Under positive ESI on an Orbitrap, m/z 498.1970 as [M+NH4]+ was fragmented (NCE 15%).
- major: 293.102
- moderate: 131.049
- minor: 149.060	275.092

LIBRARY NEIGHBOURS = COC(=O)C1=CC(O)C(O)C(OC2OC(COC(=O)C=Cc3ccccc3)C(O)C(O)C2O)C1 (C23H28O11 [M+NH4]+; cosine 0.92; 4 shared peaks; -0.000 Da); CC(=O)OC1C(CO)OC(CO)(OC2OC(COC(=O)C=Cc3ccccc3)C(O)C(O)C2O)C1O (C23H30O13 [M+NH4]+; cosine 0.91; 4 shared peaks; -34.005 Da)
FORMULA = C23H28O11
CLASS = Fatty Acyls / Fatty acyl glycosides
SMILES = COC(=O)C1=CC(O)C(O)C(OC2OC(CO)C(O)C(O)C2OC(=O)C=Cc2ccccc2)C1
